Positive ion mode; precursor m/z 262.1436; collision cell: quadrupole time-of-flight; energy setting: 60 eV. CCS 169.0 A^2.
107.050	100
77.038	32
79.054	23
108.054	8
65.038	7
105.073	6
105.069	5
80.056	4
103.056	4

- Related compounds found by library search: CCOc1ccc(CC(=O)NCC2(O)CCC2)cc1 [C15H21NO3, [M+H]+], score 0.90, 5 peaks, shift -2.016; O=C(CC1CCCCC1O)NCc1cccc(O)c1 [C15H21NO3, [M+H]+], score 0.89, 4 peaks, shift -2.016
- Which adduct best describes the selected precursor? [M+H-H2O]+
- Provide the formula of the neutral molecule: C15H21NO4
- Any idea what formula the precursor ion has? C15H20NO3+
- Class-specific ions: 107.050 = hydroxybenzyl; 77.038 = phenyl
- Structure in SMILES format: CC(O)(C(=O)NCc1ccc(OCCO)cc1)C1CC1
